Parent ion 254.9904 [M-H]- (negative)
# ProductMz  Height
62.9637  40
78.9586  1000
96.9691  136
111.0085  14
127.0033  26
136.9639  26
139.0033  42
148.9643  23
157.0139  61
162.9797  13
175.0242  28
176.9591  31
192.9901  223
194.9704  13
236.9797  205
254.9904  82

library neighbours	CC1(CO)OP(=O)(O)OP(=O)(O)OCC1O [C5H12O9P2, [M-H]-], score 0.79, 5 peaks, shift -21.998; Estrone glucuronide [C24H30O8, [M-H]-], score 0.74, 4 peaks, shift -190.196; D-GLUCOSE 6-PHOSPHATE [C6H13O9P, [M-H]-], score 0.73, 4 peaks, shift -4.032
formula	C6H9O9P
fragments	236.9797 C6H6O8P-; 192.9901 C5H6O6P-; 157.0139 C6H5O5-; 96.9691 H2O4P-; 78.9586 O3P-
class	Organoheterocyclic compounds > Dihydrofurans > Furanones
smiles	OCC(O)C1OC(=O)C(OP(=O)(O)O)=C1O
name	L-Ascorbic acid 2-phosphate
instrument	Orbitrap ID-X
collision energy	NCE 30
